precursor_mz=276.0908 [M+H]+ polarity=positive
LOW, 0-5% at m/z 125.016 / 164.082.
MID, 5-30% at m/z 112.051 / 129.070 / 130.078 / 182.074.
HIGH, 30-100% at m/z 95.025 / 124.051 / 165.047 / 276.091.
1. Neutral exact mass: 275.0825
2. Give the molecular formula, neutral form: C14H14ClN3O
3. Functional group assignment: amide; benzene ring; pyrrolidine; pyrazole; aryl chloride
4. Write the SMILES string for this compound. O=C(c1cc[nH]n1)N1CCCC1c1ccccc1Cl
5. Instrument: Bruker timsTOF Pro 2
6. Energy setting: 20 eV
7. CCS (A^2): 157.7
